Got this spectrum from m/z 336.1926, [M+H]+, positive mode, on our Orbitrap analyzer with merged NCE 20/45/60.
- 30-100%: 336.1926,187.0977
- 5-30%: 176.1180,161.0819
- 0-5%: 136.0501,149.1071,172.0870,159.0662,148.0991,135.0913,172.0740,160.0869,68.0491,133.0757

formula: C18H21N7
smiles: Cc1nc(C2CC2)cc(N2CCN(c3nccn4nccc34)CC2)n1
name: 4-cyclopropyl-2-methyl-6-(4-{pyrazolo[1,5-a]pyrazin-4-yl}piperazin-1-yl)pyrimidine
